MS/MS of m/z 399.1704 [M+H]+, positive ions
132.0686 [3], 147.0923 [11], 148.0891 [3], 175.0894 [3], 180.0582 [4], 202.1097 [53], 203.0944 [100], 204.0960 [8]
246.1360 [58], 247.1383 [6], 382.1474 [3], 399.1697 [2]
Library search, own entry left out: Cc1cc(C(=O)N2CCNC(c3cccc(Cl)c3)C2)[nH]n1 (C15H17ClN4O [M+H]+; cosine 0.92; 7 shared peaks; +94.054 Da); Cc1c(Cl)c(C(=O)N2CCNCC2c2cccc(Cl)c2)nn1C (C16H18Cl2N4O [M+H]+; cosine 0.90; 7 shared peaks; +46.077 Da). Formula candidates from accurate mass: C17H23F5N2O3 (+0.6 ppm), C20H23ClN6O (+2.4 ppm), C13H19F5N8O (+7.3 ppm); 118 CHNOPSFCl formulas within 10 ppm. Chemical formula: C20H23ClN6O. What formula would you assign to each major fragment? 180.0582 C10H11ClN+, 147.0923 C9H11N2+. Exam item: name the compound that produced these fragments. 5-[2-(3-chlorophenyl)piperazine-1-carbonyl]-1',3',5'-trimethyl-1H,1'H-3,4'-bipyrazole. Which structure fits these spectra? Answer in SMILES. Cc1nn(C)c(C)c1-c1cc(C(=O)N2CCNCC2c2cccc(Cl)c2)[nH]n1. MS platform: Bruker timsTOF Pro 2. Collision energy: 40 eV. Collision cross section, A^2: 201.0.
